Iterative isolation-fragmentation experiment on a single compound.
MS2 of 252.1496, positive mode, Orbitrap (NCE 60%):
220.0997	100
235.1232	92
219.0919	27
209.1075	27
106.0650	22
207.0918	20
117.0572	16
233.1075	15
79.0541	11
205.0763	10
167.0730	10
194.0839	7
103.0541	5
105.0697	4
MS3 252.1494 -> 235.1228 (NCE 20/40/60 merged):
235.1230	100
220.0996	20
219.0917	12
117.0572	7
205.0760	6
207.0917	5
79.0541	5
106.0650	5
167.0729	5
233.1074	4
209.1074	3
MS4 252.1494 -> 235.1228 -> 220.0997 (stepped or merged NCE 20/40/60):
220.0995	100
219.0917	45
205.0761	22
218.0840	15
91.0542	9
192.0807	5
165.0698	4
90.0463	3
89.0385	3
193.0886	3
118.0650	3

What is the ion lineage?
C16H18N3+ -(H3N)-> C16H15N2+ -(CH3)-> C15H12N2+
Adduct: [M+H]+
Formula: C16H17N3
Smiles: Cc1cccc2nc(C(C)N)n(-c3ccccc3)c12
Name: (R)-1-(7-METHYL-1-PHENYL-1H-BENZO[D]IMIDAZOL-2-YL)ETHANAMINE
